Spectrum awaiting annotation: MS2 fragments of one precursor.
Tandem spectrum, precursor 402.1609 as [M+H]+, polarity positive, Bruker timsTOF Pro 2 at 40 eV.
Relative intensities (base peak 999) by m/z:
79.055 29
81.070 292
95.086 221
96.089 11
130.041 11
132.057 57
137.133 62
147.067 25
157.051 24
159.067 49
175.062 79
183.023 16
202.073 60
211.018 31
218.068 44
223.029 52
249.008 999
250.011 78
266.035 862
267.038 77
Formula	C19H23N5O3S
Groups	amide, aniline nitrogen, sulfonamide, benzene ring
Smiles	O=C(NC1CCCCC12CCCC2)c1ccc2c(c1)S(=O)(=O)Nc1ncnn1-2
